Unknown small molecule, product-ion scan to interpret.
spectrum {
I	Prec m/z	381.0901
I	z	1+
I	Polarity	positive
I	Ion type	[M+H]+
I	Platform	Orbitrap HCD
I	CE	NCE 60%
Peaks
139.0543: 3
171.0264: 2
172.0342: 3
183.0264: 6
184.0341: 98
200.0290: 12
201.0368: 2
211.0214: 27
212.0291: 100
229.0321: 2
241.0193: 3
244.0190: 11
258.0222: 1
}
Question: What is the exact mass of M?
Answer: 380.0831
Question: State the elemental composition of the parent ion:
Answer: C20H17N2O4S+
Question: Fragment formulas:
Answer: 212.0291 C13H8OS+; 211.0214 C13H7OS+; 200.0290 C12H8OS+; 184.0341 C12H8S+; 183.0264 C12H7S+
Question: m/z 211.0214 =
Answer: C13H7OS+
Question: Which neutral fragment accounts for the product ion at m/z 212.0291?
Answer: C7H9N2O3
Question: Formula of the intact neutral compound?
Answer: C20H16N2O4S
Question: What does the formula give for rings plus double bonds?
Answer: 14
Question: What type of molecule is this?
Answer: Benzene and substituted derivatives / Anilides
Question: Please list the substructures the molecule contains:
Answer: amide, methoxy, nitro, benzene ring
Question: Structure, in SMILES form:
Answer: COc1ccccc1NC(=O)c1ccccc1Sc1ccc([N+](=O)[O-])cc1
Question: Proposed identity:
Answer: RN-18
